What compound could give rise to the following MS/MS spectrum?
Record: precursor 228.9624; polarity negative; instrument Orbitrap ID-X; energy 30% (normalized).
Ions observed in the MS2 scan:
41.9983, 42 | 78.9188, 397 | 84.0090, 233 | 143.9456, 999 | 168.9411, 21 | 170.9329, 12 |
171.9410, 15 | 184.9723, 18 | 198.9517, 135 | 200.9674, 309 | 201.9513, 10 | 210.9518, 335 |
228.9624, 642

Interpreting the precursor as [M-H]- gives M = 228.9624 + 1.0073, i.e. 229.9697 Da.
Allowing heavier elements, C7H7BrN2O2 fits at +2.6 ppm (RDBE 5).
Annotated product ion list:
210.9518 C7H4BrN2O-, loss of water (H2O)
200.9674 C6H6BrN2O-, loss of carbon monoxide (CO)
198.9517 C6H4BrN2O-, loss of formaldehyde (CH2O)
143.9456 C4H3BrN-, loss of C3H3NO2
84.0090 C3H2NO2-, loss of C4H4BrN
78.9188 Br-, loss of C7H6N2O2; bromide
41.9983 CNO-, loss of C6H6BrNO; cyanate
This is Mukanadin C (C7H7BrN2O2): O=C1NCC(O)n2cc(Br)cc21
